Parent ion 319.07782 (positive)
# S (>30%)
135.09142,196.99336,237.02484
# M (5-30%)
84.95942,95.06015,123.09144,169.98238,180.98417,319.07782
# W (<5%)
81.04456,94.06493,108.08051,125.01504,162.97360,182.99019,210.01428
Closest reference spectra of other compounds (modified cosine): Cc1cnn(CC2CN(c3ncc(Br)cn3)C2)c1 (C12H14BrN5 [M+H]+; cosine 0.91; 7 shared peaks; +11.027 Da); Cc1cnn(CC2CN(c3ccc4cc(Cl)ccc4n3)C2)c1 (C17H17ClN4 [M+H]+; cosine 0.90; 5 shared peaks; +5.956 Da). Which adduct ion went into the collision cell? [M+H]+. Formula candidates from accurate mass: C15H15ClN4S (-0.2 ppm), C14H13F3O5 (-3.0 ppm), C12H12F6O3 (+4.7 ppm); 39 CHNOPSFCl formulas within 5 ppm. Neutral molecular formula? C15H15ClN4S. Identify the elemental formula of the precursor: C15H16ClN4S+. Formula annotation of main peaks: 237.02484 C11H10ClN2S+, 196.99336 C8H6ClN2S+, 135.09142 C8H11N2+, 123.09144 C7H11N2+, 95.06015 C5H7N2+. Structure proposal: Cc1cnn(CC2CN(c3nc4c(Cl)cccc4s3)C2)c1. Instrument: Orbitrap ID-X. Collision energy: NCE 45%.
